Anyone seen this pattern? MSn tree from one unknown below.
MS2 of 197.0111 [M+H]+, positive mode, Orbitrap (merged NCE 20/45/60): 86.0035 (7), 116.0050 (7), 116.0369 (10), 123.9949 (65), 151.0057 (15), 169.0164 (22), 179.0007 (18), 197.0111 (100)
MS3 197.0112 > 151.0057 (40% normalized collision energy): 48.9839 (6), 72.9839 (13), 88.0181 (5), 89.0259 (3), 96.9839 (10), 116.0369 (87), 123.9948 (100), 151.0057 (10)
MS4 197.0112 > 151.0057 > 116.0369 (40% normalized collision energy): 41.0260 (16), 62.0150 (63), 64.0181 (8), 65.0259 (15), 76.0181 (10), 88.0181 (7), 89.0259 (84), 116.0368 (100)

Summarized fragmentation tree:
C8H6ClN2O2+ -(CH2O2)-> C7H4ClN2+ -(Cl)-> C7H4N2+
- Write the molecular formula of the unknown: C8H5ClN2O2
- What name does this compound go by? 6-Chloroimidazo[1,5-a]pyridine-1-carboxylic acid
- Structure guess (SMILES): O=C(O)c1ncn2cc(Cl)ccc12
